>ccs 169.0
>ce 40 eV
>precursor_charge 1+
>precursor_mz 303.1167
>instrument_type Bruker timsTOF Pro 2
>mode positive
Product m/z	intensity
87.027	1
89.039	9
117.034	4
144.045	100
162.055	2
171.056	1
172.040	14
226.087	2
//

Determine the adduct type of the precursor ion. [M+H]+
So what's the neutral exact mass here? 302.1089
What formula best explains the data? C16H18N2O2S
Loss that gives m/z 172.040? C6H13NS
Proposed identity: 3-(2,2-dimethylthiomorpholine-4-carbonyl)-1,2-dihydroisoquinolin-1-one
Which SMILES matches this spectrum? c1(C(=O)N2CCSC(C)(C)C2)cc2ccccc2c(=O)[nH]1
